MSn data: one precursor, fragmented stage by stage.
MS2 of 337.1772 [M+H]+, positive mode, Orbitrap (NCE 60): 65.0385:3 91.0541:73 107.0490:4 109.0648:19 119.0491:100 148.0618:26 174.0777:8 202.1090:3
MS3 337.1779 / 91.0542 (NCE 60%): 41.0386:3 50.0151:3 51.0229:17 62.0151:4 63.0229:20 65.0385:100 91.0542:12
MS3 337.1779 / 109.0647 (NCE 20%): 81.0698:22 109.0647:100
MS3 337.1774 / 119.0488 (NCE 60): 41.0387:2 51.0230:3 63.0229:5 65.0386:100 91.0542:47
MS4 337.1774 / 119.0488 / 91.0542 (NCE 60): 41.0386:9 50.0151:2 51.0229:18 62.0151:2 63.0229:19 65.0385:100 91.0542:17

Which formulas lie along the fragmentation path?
C18H21N6O+, minus C11H14N6O gives C7H7+
C18H21N6O+, minus C10H14N6 gives C8H7O+, minus CO gives C7H7+
Molecular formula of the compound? C18H20N6O. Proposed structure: Cc1ccccc1C(=O)NC1CCN(c2ncnc3nc[nH]c23)CC1.
